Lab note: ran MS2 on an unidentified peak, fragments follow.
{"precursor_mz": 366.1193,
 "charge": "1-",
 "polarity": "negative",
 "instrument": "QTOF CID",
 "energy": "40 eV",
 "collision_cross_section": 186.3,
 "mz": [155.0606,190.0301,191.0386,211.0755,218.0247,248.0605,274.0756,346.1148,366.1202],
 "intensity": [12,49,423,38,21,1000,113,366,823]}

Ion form [M-H]-; neutral M computed as 366.1193 + 1.0073 = 367.1266.
Taking C18H20ClF2N3O from the 91 candidates at 10 ppm (+0.8 ppm error, RDBE 9).
Consistent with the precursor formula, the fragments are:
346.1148 C18H18ClFN3O-, loss of hydrogen fluoride (FH)
274.0756 C14H13ClN3O-, loss of C4H6F2
248.0605 C12H11ClN3O-, loss of C6H8F2
211.0755 C12H9N3O-, loss of C6H10ClF2
191.0386 C10H8ClN2-, loss of C8H11F2NO
The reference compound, Cc1[nH]c(-c2cccc(Cl)c2)nc1C(=O)N(C)C1CCC(F)(F)CC1, has the formula C18H20ClF2N3O.
Be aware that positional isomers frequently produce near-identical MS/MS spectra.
